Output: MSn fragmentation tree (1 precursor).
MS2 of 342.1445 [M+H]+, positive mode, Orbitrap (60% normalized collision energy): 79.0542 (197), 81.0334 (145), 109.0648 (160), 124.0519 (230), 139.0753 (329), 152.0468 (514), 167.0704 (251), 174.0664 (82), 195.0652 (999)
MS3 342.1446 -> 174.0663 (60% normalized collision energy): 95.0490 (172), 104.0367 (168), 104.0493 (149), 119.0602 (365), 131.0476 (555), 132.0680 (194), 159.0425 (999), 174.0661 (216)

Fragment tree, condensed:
C18H20N3O4+ -(C9H12O3)-> C9H8N3O+
{"formula": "C18H19N3O4", "smiles": "COc1cc(C(=O)Nc2nc3ccccc3n2C)cc(OC)c1OC"}
